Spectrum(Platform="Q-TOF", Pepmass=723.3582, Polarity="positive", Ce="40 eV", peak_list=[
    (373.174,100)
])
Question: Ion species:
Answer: [2M+Na]+
Question: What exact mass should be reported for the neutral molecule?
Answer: 350.1842
Question: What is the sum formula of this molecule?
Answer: C18H26N2O5
